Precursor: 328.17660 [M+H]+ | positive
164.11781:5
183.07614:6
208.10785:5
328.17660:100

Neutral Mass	327.1695
Formula	C17H21N5O2
Fragments	208.10785 C10H14N3O2+; 164.11781 C9H14N3+
Groups	amide; pyridine; piperazine
Smiles	Cc1nn(C)c(=O)c(C(=O)N2CCN(c3ccccn3)CC2)c1C
Instrument	Orbitrap ID-X
Collision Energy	20% (normalized)
